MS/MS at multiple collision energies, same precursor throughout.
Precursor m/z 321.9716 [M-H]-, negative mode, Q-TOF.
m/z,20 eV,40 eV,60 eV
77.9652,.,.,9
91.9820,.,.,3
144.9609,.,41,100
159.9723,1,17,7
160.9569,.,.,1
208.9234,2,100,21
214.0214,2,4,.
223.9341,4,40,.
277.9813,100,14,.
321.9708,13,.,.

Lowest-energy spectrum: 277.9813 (C10H10Cl2NO2S-) on top. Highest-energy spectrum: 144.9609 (C4HO4S-) on top.
1. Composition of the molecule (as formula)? C11H11Cl2NO4S
2. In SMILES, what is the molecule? O=C(O)C1CCN(S(=O)(=O)c2cc(Cl)cc(Cl)c2)C1
3. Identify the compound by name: 1-(3,5-dichlorobenzenesulfonyl)pyrrolidine-3-carboxylic acid
